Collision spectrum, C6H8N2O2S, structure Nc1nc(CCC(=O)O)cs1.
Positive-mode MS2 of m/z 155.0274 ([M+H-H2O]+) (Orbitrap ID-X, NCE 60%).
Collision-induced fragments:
MZ,height,ion
41.0384,33,C3H5+
42.0336,88,
43.0289,96,
44.9791,720,
56.0492,28,
58.9947,28,
59.9900,22,
67.0413,78,
68.0490,20,
69.0443,239,
70.9946,999,
85.0102,433,
86.0055,192,C3H4NS+
100.0211,82,C4H6NS+
113.0164,702,C4H5N2S+
127.0320,194,C5H7N2S+
